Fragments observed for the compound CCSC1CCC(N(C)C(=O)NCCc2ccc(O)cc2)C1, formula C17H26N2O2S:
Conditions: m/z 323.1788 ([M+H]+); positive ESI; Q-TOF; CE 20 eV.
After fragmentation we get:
strong (>30%): 160.1162 [C8H18NS+] 186.0956 [C9H16NOS+]
medium (5-30%): 129.0740 [C7H13S+] 261.1605 [C15H21N2O2+]
weak (<5%): 98.0971 [C6H12N+] 121.0654 [C8H9O+] 195.1142 [C10H15N2O2+] 323.1795 [C17H27N2O2S+]
